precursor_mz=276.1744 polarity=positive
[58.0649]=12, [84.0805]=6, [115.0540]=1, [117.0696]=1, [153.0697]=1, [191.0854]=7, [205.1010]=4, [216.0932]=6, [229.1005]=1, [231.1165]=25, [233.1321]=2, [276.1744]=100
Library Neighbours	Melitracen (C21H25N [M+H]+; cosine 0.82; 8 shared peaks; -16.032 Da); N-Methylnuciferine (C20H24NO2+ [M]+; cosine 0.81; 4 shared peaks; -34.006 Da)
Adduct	[M+H]+
Candidate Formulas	C20H21N (-1.0 ppm), C12H25N3O2S (+1.4 ppm), C7H20F3N7O (-3.7 ppm); 5 CHNOPSFCl formulas within 5 ppm
Formula	C20H21N
Diagnostic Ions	58.0649 = dimethyliminium
Class	Benzenoids > Dibenzocycloheptenes
Groups	tertiary amine; benzene ring
Smiles	CN(C)CCC=C1c2ccccc2C=Cc2ccccc21
Name	cyclobenzaprine
Instrument	Orbitrap ID-X
Collision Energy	20% (normalized)
